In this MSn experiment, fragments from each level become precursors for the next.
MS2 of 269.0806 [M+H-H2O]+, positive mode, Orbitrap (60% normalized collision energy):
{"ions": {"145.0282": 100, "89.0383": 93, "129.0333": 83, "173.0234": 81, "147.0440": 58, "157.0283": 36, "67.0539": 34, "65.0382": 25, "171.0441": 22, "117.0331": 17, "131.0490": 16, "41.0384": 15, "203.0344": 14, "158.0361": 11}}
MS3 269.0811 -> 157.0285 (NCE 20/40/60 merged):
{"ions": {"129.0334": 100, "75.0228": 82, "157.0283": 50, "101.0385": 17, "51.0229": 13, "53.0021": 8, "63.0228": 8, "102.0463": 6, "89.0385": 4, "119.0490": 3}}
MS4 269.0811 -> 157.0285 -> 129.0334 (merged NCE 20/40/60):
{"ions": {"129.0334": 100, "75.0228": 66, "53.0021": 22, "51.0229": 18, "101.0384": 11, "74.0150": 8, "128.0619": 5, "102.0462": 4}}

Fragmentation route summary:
C16H13O4+ -(C6H8O2)-> C10H5O2+ -(CO)-> C9H5O+
FORMULA	C16H14O5
SMILES	CC1(C)OC1COc1c2occc2cc2ccc(=O)oc12
NAME	Heraclenin
